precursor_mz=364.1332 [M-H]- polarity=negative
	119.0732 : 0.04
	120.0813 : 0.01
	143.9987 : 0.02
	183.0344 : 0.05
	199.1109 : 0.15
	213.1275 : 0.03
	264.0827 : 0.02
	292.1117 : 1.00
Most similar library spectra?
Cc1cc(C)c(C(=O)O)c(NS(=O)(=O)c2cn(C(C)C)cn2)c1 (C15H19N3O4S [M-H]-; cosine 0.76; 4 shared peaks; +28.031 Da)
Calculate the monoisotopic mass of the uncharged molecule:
365.1409
Q: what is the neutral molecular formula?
C17H23N3O4S
Major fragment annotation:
292.1117 C14H18N3O2S-; 183.0344 C8H9NO2S-
Count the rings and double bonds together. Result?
8
Compound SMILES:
O=S(=O)(c1cn(CC)c(C)n1)N(CCC(=O)O)c1cc(C)cc(C)c1
Substance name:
3-[N-(3,5-dimethylphenyl)-1-ethyl-2-methyl-1H-imidazole-4-sulfonamido]propanoic acid
Which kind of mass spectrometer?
Bruker timsTOF Pro 2
Energy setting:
40 eV
Collision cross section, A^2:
207.8
